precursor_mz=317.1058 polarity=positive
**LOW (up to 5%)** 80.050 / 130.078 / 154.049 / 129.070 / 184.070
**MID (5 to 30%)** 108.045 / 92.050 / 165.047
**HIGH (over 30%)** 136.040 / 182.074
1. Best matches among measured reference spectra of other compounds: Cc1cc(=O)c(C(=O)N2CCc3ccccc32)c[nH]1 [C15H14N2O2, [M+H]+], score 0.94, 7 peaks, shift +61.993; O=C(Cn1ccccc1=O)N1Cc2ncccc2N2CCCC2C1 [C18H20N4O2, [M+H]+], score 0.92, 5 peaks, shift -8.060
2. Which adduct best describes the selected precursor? [M+H]+
3. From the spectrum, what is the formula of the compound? C17H17ClN2O2
4. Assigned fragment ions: 182.074 C10H13ClN+, 136.040 C7H6NO2+, 108.045 C6H6NO+
5. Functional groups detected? amide, benzene ring, pyridine, pyrrolidine, aryl chloride
6. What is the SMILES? Cc1cncc(C(=O)N2CCC(c3cccc(Cl)c3)C2)c1O
7. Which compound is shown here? 3-[3-(3-chlorophenyl)pyrrolidine-1-carbonyl]-5-methylpyridin-4-ol
8. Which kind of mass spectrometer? Bruker timsTOF Pro 2
9. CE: 40 eV
10. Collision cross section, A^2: 178.4
